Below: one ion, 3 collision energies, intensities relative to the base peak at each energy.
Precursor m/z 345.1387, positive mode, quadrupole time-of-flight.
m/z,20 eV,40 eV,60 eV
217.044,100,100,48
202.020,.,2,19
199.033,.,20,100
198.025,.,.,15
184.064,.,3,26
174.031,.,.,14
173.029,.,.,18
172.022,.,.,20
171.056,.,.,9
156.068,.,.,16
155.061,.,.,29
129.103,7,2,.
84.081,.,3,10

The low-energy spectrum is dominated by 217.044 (C11H9N2OS+), the high-energy spectrum by 199.033 (C11H7N2S+).
Which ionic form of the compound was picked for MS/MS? [M+H]+
What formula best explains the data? C17H20N4O2S
In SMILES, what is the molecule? Cc1cc(-c2ncccc2NC(=O)NC2C(=O)NCCC2C)cs1
